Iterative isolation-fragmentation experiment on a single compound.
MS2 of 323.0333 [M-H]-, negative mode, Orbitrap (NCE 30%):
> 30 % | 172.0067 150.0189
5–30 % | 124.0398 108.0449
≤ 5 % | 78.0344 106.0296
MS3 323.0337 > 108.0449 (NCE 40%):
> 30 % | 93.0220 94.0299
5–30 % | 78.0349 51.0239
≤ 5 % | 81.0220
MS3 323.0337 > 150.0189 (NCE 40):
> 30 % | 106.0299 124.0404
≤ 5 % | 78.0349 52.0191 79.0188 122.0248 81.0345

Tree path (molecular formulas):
C13H11N2O6S- -(C7H5NO5S)-> C6H6NO-
C13H11N2O6S- -(C6H7NO3S)-> C7H4NO3-
1. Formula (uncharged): C13H12N2O6S
2. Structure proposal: COc1cncc(S(=O)(=O)Nc2ccc(C(=O)O)cc2O)c1
